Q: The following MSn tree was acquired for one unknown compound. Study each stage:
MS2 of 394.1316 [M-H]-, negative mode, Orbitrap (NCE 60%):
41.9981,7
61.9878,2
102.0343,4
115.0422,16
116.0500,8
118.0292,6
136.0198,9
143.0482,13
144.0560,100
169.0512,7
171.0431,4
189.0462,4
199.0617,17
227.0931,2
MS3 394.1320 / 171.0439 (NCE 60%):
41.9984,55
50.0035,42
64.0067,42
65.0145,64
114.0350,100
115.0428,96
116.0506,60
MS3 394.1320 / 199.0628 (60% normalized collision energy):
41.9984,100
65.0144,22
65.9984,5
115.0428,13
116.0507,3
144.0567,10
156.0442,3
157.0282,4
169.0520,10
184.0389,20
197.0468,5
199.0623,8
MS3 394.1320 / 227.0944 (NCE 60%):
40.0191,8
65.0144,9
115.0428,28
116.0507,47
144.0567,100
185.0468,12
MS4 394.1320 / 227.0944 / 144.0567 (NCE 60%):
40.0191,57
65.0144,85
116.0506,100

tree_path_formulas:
C20H17FN5O3-, minus C11H12FN2O2 gives C9H5N3O-
C20H17FN5O3-, minus C10H10FNO2 gives C10H7N4O-
C20H17FN5O3-, minus C8H6FNO2 gives C12H11N4O-, minus C4H5NO gives C8H6N3-
Which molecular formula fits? C20H18FN5O3
Structure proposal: COc1ccc(C2=NOC(CNC(=O)c3cn[nH]c3-c3ccncc3)C2)cc1F
